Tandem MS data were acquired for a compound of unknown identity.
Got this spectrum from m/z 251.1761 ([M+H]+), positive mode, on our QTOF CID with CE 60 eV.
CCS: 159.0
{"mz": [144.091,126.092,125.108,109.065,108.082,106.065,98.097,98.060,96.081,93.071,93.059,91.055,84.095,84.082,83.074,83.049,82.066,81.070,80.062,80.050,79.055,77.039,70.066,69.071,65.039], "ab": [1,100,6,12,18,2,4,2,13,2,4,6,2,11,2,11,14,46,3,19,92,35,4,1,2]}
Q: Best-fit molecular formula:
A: C14H22N2O2
Q: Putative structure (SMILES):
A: NC(=O)CC1CCCN(C(=O)C2CC2C2CC2)C1
Q: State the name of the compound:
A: 2-{1-[(1R,2S)-[1,1'-bi(cyclopropane)]-2-carbonyl]piperidin-3-yl}acetamide
